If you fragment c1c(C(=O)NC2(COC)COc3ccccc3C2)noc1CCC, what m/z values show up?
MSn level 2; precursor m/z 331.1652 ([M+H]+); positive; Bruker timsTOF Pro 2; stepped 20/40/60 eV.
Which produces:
ProductMz	Relative	Ion
77.039	3	C6H5+
91.055	12	C7H7+
105.070	4	C8H9+
107.050	7	C7H7O+
115.055	25	C9H7+
117.070	21	C9H9+
127.055	6	C10H7+
131.050	51	C9H7O+
133.065	10	C9H9O+
138.056	19	C7H8NO2+
145.065	100	C10H9O+
155.082	6	C7H11N2O2+
177.092	4	C11H13O2+
299.139	75	C17H19N2O3+
331.166	20	C18H23N2O4+
CCS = 179.9
